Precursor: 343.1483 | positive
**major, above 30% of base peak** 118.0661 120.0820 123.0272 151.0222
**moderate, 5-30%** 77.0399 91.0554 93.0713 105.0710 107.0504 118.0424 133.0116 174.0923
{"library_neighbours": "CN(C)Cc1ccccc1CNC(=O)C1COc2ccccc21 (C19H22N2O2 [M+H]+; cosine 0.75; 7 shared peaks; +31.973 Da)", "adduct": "[M+H]+", "formula": "C19H22N2O2S", "smiles": "CN(C)Cc1ccccc1CNC(=O)C1CSc2ccccc2O1", "instrument": "Bruker timsTOF Pro 2", "collision_energy": "60 eV", "ccs": "174.6"}
